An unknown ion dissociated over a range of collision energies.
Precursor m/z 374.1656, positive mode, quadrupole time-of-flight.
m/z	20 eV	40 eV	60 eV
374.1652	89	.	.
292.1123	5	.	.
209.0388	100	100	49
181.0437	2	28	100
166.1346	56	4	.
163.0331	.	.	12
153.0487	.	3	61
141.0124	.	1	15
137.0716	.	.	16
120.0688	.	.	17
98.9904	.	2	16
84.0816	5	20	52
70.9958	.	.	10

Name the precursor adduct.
[M+H]+
Can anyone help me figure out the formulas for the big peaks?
181.0437 C8H9N2OS+; 166.1346 C9H16N3+; 163.0331 C8H7N2S+; 153.0487 C7H9N2S+; 141.0124 C5H5N2OS+; 120.0688 C7H8N2+; 84.0816 C5H10N+
Which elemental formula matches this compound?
C18H23N5O2S
Structure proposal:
Cc1cnn(C2CCCN(C(=O)Cc3csc(N4CCCC4=O)n3)C2)c1
